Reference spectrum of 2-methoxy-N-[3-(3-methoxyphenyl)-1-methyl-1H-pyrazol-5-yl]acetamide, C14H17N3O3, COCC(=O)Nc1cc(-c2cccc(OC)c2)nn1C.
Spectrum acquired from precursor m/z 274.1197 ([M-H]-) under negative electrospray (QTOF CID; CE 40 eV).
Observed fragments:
118.029|2% 156.032|4% 171.044|4% 186.067|5% 187.075|10% 199.039|22% 214.062|100%
CCS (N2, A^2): 172.2
